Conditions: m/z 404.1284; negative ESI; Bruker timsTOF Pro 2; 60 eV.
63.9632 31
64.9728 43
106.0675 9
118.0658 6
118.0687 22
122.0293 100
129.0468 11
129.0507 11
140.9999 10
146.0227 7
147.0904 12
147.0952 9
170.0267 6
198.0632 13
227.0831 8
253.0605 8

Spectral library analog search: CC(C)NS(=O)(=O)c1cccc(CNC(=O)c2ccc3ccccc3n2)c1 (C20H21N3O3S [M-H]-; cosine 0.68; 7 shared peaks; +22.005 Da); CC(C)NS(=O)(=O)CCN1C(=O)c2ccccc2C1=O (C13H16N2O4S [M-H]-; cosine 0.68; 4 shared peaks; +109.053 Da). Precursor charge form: [M-H]-. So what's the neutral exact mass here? 405.1358. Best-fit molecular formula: C19H23N3O5S. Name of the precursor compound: 3-[(1,3-dioxaindan-5-yl)methyl]-1-({3-[(propan-2-yl)sulfamoyl]phenyl}methyl)urea. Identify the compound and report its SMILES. N(Cc1ccc2c(c1)OCO2)C(=O)NCc1cccc(S(=O)(=O)NC(C)C)c1.
